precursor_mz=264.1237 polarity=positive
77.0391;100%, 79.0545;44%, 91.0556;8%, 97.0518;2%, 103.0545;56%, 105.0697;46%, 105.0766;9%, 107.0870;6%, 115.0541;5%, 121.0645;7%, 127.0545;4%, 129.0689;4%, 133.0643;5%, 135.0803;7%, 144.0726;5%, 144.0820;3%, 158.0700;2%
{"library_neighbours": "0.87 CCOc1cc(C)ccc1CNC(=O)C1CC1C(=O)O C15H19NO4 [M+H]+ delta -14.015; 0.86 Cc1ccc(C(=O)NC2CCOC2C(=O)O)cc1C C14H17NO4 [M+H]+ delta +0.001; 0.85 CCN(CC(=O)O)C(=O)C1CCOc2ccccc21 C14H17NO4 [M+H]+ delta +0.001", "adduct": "[M+H]+", "formula": "C14H17NO4", "fragments": "105.0697 C8H9+; 103.0545 C8H7+; 77.0391 C6H5+", "smiles": "Cc1ccc(C)c(OCC(=O)NC2(C(=O)O)CC2)c1", "name": "1-[2-(2,5-dimethylphenoxy)acetamido]cyclopropane-1-carboxylic acid", "instrument": "Bruker timsTOF Pro 2", "collision_energy": "60 eV", "ccs": "161.3"}
